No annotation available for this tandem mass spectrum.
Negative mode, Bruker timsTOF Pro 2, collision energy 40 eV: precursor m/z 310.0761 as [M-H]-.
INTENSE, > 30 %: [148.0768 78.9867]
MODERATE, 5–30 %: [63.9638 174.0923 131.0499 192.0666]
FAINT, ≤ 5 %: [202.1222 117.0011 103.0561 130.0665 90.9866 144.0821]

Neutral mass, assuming [M-H]-: 310.0761 + 1.0073 = 311.0834 Da.
52 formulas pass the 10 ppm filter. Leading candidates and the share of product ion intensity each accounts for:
C14H17NO5S +2.0 ppm, 100%
C9H18ClN5O3S +4.8 ppm, 92%
C8H18N5O4PS +5.4 ppm, 100%
C12H14FN5O2S -5.9 ppm, 98%
C13H18N3O2PS -7.6 ppm, 97%
Fragment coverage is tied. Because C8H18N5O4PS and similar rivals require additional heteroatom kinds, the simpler C14H17NO5S is chosen (+2.0 ppm; RDBE 7).
My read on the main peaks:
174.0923 C11H12NO-, loss of C3H4O4S
148.0768 C9H10NO-, loss of C5H6O4S
131.0499 C9H7O-, loss of C5H9NO4S
78.9867 CH3O2S-, loss of C13H13NO3
63.9638 O2S-, loss of C14H16NO3
Record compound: 4-{2-[(1,1-dioxo-1lambda6-thiolan-3-yl)carbamoyl]ethyl}benzoic acid [C14H17NO5S] O=S1(=O)CCC(NC(=O)CCc2ccc(C(=O)O)cc2)C1
